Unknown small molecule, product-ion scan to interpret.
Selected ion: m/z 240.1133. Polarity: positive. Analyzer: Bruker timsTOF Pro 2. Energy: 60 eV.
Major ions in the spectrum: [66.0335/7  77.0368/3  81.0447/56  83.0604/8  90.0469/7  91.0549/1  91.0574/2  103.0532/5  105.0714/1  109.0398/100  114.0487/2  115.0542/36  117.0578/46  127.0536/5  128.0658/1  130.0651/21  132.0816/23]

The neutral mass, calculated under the [M+H-NH3]+ assumption, is 240.1133 + 16.0193 = 256.1326 Da.
The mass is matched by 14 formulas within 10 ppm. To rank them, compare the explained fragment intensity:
C14H16N4O +0.6 ppm, 97%
C11H17FN4O2 -3.8 ppm, 97%
C6H18ClFN8 -0.5 ppm, 76%
C7H13FN10 +6.7 ppm, 66%
Fragment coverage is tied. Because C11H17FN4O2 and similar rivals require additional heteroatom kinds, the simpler C14H16N4O is chosen (+0.6 ppm; RDBE 9).
Consistent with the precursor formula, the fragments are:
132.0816 C9H10N+, loss of C5H4N2O
130.0651 C9H8N+, loss of C5H6N2O
117.0578 C8H7N+, loss of C6H7N2O
115.0542 C9H7+, loss of C5H7N3O
109.0398 C5H5N2O+, loss of C9H9N
90.0469 C7H6+, loss of C7H8N3O
83.0604 C4H7N2+, loss of C10H7NO
81.0447 C4H5N2+, loss of C10H9NO
66.0335 C4H4N+, loss of C10H10N2O
Correct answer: Cc1nc(C(=O)NC2Cc3ccccc3C2N)c[nH]1 with formula C14H16N4O
